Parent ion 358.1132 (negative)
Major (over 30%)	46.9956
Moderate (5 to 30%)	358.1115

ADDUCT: [M+HCOO]-
CANDIDATE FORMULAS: C13H14F3N5O (-0.2 ppm), C11H19N7S2 (+2.1 ppm), C12H18F3NO5 (+4.1 ppm); 19 CHNOPSFCl formulas within 5 ppm
FORMULA: C13H14F3N5O
PRECURSOR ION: C14H15F3N5O3-
INSTRUMENT: Orbitrap ID-X
COLLISION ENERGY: NCE 20/30/60 merged
